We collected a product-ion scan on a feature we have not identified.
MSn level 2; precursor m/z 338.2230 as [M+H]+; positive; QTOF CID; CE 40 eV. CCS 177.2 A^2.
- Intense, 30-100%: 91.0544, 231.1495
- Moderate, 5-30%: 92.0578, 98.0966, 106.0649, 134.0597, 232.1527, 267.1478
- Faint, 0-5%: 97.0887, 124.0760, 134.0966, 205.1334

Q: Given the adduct [M+H]+, what is the neutral mass? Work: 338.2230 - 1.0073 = 337.2157 Da.
Taking C21H27N3O from the 18 candidates at 10 ppm (+0.9 ppm error, RDBE 10).
Main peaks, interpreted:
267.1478 C17H19N2O+, loss of C4H9N
231.1495 C14H19N2O+, loss of C7H9N
134.0966 C9H12N+, loss of C12H16N2O
134.0597 C8H8NO+, loss of C13H20N2
106.0649 C7H8N+, loss of C14H20N2O
98.0966 C6H12N+, loss of C15H16N2O
97.0887 C6H11N+, loss of C15H17N2O
91.0544 C7H7+, loss of C14H21N3O; benzyl/tropylium
Matched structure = 1-(4-benzyl-3,3-dimethylpiperazin-1-yl)-3-(pyridin-3-yl)propan-1-one, C21H27N3O, c1cncc(CCC(=O)N2CCN(Cc3ccccc3)C(C)(C)C2)c1
